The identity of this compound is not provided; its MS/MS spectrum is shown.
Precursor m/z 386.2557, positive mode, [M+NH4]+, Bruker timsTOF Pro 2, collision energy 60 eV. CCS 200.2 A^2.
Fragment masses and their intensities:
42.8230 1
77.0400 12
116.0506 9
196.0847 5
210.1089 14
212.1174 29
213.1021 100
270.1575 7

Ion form [M+NH4]+; neutral M computed as 386.2557 - 18.0338 = 368.2219.
Taking C21H28N4O2 from the 41 candidates at 10 ppm (+1.8 ppm error, RDBE 10).
Fragment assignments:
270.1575 C16H20N3O+, loss of C5H12N2O
213.1021 C13H13N2O+, loss of C8H19N3O
212.1174 C13H14N3+, loss of C8H18N2O2
116.0506 C8H6N+, loss of C13H26N4O2
77.0400 C6H5+, loss of C15H27N5O2
Which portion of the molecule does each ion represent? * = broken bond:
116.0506 *CCCc1cccnc1*
Our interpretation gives N-(pentan-3-yl)-N-(5,6,7,8-tetrahydroquinolin-8-yl)-5H,6H,7H-pyrazolo[3,2-b][1,3]oxazine-2-carboxamide (C21H28N4O2): C1Cc2cccnc2C(N(C(=O)c2cc3n(n2)CCCO3)C(CC)CC)C1
